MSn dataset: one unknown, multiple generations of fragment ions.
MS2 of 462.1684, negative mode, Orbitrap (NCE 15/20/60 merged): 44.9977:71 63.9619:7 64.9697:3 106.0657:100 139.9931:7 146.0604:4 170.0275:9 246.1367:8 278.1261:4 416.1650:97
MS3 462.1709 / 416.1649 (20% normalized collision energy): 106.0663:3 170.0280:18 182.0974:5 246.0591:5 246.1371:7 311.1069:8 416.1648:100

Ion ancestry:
C22H28N3O6S-, minus CH2O2 gives C21H26N3O4S-
- Give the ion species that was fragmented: [M+HCOO]-
- Determine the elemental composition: C21H27N3O4S
- Canonical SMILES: CC1CN(CCNC(=O)c2cccc(S(=O)(=O)N(C)c3ccccc3)c2)CCO1
